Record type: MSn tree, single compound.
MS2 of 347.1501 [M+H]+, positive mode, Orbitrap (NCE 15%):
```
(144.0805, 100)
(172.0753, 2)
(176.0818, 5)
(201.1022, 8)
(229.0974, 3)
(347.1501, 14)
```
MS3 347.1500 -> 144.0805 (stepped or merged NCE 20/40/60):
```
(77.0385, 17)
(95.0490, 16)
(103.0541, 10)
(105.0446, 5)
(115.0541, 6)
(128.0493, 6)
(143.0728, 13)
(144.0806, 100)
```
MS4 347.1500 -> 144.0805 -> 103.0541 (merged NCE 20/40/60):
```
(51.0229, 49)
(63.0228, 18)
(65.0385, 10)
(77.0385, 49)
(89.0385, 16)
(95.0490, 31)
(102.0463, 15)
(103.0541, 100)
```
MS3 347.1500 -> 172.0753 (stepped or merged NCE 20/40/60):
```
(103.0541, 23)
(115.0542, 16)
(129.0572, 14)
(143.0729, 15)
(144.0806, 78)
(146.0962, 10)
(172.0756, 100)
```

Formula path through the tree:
C20H19N4O2+ -(C10H9N3O2)-> C10H10N+ -(C2H3N)-> C8H7+
C20H19N4O2+ -(C9H9N3O)-> C11H10NO+
FORMULA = C20H18N4O2
SMILES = Cn1cc(CC(=O)NCc2nc(-c3ccccc3)no2)c2ccccc21
